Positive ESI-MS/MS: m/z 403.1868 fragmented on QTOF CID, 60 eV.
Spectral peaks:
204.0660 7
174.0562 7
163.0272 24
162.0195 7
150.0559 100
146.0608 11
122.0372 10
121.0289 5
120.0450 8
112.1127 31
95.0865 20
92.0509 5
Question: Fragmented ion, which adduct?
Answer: [M+H]+
Question: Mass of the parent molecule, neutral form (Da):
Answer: 402.1791
Question: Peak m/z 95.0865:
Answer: C7H11+
Question: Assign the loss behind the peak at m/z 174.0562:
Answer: C11H19NO4
Question: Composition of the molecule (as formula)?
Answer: C21H26N2O6
Question: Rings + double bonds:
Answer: 10
Question: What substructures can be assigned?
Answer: ester; amide; lactam; methoxy; benzene ring
Question: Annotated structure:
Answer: COC(=O)C1(NC(=O)C2CC(=O)N(c3ccc4c(c3)OCO4)C2)CCC(C)CC1
